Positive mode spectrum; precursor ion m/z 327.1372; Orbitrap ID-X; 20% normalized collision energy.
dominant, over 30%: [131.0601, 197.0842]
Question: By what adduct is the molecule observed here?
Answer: [M+H]+
Question: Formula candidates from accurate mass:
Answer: C18H19ClN4 (+0.3 ppm), C13H24FO6P (+1.4 ppm), C18H18F4O (+1.7 ppm), C15H19F5O2 (-1.8 ppm); 25 CHNOPSFCl formulas within 5 ppm
Question: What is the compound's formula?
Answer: C18H19ClN4
Question: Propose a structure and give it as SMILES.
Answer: Clc1ccc(N2CCN(Cc3c[nH]c4ncccc34)CC2)cc1
